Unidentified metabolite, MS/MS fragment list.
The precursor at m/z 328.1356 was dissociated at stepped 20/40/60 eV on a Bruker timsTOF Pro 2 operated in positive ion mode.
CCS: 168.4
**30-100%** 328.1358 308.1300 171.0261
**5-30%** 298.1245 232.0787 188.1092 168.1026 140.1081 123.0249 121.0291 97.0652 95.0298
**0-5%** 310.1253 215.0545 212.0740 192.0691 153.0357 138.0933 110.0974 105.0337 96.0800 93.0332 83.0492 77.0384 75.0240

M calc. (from [M+H]+): 328.1356 - 1.0073 = 327.1283 Da
Accurate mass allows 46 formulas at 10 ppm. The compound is C16H19F2NO4 (+0.3 ppm, 7 rings plus double bonds).
Product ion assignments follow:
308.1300 C16H19FNO4+, loss of hydrogen fluoride (FH)
298.1245 C15H18F2NO3+, loss of formaldehyde (CH2O)
171.0261 C8H5F2O2+, loss of C8H15NO2
140.1081 C8H14NO+, loss of C8H6F2O3
97.0652 C6H9O+, loss of C10H11F2NO3
Fragment-to-structure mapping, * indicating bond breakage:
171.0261 *C(=O)c1ccccc1OC(F)F
97.0652 *CC1(*)CCOCC1
Record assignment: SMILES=O=C(c1ccccc1OC(F)F)N1CCOC2(CCOCC2)C1; formula=C16H19F2NO4
